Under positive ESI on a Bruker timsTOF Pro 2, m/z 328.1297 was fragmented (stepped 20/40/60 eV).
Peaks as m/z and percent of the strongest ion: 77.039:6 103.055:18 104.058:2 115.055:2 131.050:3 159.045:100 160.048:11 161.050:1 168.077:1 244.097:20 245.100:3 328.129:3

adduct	[M+H]+
formula	C17H17N3O4
name	3-(5-methyl-1,3,4-oxadiazol-2-yl)-4-(3-methyl-1-benzofuran-2-carbonyl)morpholine
smiles	Cc1nnc(C2COCCN2C(=O)c2oc3ccccc3c2C)o1
